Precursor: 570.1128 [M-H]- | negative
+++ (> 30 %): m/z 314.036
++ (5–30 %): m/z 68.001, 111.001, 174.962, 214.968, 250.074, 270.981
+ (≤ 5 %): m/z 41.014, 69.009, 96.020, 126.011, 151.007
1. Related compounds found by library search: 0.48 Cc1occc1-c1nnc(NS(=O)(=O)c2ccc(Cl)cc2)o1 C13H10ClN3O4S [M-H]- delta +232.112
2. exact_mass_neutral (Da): 571.1212
3. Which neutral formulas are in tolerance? C29H25F3NO4PS (+1.2 ppm), C27H27Cl2N5O3S (-1.9 ppm), C18H29ClF3N3O10S (-2.4 ppm), C15H23F5N7O9P (-2.5 ppm), C18H19F6N9O4S (+2.8 ppm); 358 CHNOPSFCl formulas within 5 ppm
4. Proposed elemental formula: C27H27Cl2N5O3S
5. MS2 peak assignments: 214.968 C7H4ClN2O2S-; 174.962 C6H4ClO2S-; 151.007 C7H4ClN2-; 111.001 C6H4Cl-
6. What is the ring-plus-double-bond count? 16
7. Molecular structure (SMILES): CC(C)C(N=C(NS(=O)(=O)c1ccc(Cl)cc1)N1CC(c2ccccc2)C(c2ccc(Cl)cc2)=N1)C(N)=O
8. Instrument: Orbitrap ID-X, MSn scans merged into one pseudo-MS2
9. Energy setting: stepped or merged NCE 15/20/40/60
